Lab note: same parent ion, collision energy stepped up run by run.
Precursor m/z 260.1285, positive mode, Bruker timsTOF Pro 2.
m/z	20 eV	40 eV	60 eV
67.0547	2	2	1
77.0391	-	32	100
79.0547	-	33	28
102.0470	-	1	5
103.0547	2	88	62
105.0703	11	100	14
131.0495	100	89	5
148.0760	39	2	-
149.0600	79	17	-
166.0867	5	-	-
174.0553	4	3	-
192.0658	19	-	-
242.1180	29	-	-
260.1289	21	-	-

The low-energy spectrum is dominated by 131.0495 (C9H7O+), the high-energy spectrum by 77.0391 (C6H5+).
Q: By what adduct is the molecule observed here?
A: [M+H]+
Q: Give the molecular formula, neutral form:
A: C15H17NO3
Q: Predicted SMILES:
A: O=C(O)c1ccc(CCNC(=O)C2CC=CC2)cc1
